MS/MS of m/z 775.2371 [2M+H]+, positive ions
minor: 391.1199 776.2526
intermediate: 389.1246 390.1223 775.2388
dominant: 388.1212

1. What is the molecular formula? C20H21NO5S
2. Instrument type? Bruker timsTOF Pro 2
3. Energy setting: 20 eV
4. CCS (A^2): 282.0
